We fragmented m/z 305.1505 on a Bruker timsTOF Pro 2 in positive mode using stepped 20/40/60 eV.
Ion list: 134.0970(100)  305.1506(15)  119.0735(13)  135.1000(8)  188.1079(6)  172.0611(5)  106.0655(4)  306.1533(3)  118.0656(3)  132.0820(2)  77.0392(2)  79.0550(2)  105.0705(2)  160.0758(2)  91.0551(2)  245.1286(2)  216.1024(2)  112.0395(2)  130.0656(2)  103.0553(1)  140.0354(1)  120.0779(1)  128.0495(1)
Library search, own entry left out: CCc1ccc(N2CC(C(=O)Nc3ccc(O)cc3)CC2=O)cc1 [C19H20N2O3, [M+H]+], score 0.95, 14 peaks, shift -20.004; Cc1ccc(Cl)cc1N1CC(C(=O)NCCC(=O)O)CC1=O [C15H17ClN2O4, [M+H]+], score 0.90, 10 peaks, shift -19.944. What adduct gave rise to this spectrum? [M+H]+. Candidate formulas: C16H20N2O4 (+3.0 ppm), C10H22F2N2O6 (-4.5 ppm), C16H20F4O (-5.9 ppm), C16H23ClF2O (+8.8 ppm); 30 CHNOPSFCl formulas within 10 ppm. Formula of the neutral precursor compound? C16H20N2O4. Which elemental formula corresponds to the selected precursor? C16H21N2O4+. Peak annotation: 188.1079 C12H14NO+; 172.0611 C7H10NO4+; 134.0970 C9H12N+; 119.0735 C8H9N+; 106.0655 C7H8N+. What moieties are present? ester; amide; lactam; methoxy; benzene ring. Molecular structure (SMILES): CCc1ccc(N2CC(C(=O)NCC(=O)OC)CC2=O)cc1.
